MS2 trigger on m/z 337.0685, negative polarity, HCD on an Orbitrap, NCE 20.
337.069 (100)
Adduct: [M-H]-
Formula: C15H18N2O3S2
